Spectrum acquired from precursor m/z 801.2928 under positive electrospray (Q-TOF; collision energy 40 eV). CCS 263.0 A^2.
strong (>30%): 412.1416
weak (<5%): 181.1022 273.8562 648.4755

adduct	[2M+Na]+
neutral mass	389.1522
formula	C18H23N5O3S
fragments	412.1416 C18H23N5NaO3S+
groups	amide, aniline nitrogen, sulfonamide, benzene ring
smiles	c1(C(=O)NCc2nnc3n2CCCCC3)cccc(N2CCCS2(=O)=O)c1
